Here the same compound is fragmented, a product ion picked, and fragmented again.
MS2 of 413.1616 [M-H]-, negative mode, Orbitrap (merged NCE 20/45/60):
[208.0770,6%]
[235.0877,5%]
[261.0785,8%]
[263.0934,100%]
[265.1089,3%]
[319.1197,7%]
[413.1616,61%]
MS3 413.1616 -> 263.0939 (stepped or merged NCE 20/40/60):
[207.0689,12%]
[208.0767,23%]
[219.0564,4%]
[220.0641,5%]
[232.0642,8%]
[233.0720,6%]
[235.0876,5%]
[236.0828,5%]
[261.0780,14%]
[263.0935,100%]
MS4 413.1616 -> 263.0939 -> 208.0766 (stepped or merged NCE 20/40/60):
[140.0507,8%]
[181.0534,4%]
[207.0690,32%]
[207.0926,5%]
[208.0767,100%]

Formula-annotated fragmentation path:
C24H21N4O3- -(C9H10O2)-> C15H11N4O-
What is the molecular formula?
C24H22N4O3
Deduced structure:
CC(Oc1ccccc1)C(=O)N1CCc2c(nc3cc(-c4ccccc4)[nH]n3c2=O)C1
Known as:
6-(2-phenoxypropanoyl)-2-phenyl-5,6,7,8-tetrahydropyrazolo[1,5-a]pyrido[3,4-d]pyrimidin-9(1H)-one
